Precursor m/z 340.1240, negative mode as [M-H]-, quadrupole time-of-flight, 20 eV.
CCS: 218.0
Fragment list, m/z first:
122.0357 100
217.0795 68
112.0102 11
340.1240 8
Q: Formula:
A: C17H19N5OS
Q: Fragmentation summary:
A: 217.0795 C12H13N2S-; 122.0357 C5H4N3O-; 112.0102 C4H4N2S-
Q: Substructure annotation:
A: urea, benzene ring, pyrazole, thiazole
Q: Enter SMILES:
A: Cc1ccc(Cc2sc(NC(=O)Nc3c[nH]nc3C)nc2C)cc1
